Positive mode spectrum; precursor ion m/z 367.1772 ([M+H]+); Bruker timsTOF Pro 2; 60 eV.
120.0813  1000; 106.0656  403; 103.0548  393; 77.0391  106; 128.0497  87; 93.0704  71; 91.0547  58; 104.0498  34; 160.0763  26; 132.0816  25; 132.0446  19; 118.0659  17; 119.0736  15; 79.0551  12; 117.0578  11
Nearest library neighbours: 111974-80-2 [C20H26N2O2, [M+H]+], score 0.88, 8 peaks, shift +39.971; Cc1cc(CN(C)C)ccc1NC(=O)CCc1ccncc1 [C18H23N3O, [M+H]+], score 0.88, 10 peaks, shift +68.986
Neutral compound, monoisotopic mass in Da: 366.1692
Candidate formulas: C20H22N4O3 (+2.0 ppm), C15H22F4N4O2 (+5.6 ppm), C15H28F2N4S2 (-6.6 ppm), C17H24ClFN6 (-9.8 ppm); 66 CHNOPSFCl formulas within 10 ppm
Write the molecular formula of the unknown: C20H22N4O3
Major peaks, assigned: 120.0813 C8H10N+; 106.0656 C7H8N+; 103.0548 C8H7+
Diagnostic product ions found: 120.0813 = phenylalanine immonium, 91.0547 = benzyl/tropylium, 77.0391 = phenyl
How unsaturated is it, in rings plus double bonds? 12
Putative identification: 2-(carbamoylamino)-N-(2-oxo-1-phenylpyrrolidin-3-yl)-3-phenylpropanamide
Report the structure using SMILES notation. NC(=O)NC(Cc1ccccc1)C(=O)NC1CCN(c2ccccc2)C1=O
